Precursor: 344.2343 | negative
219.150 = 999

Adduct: [M-H]-
Formula: C20H31N3O2
Smiles: CCCN(CCC)C(=O)c1ccc(NC(=O)NC2CCCCC2)cc1
Instrument: Orbitrap ID-X
Collision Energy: NCE 30
